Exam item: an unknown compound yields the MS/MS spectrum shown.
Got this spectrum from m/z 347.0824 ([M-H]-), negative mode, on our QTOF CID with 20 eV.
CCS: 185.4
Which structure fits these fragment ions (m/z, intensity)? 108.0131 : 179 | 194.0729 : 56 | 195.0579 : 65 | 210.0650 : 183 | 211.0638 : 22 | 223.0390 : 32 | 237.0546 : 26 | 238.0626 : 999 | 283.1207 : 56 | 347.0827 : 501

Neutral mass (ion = [M-H]-): 347.0824 + 1.0073 = 348.0897 Da.
Considering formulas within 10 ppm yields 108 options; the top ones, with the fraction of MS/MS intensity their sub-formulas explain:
C15H13F5N2O2 -0.1 ppm, 97%
C13H10F2N8O2 +0.6 ppm, 97%
C8H22ClN6O3PS -1.0 ppm, 98%
C15H16N4O4S +1.3 ppm, 100%
C8H13F5N8S -2.1 ppm, 97%
best_formula=C15H16N4O4S ppm_error=+1.3 rdbe=10
Peak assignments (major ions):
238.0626 C13H8N3O2-, loss of C2H7NO2S
194.0729 C12H8N3-, loss of C3H7NO4S
108.0131 C2H6NO2S-, loss of C13H9N3O2
Cleavage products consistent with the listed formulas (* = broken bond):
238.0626 *c1cc(C(=O)Nc2ccc3c[nH]nc3c2)c(C)o1
108.0131 *S(=O)(=O)N(C)C
On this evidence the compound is 5-(dimethylsulfamoyl)-N-(2H-indazol-6-yl)-2-methylfuran-3-carboxamide (C15H16N4O4S), SMILES Cc1oc(S(=O)(=O)N(C)C)cc1C(=O)Nc1ccc2c[nH]nc2c1.
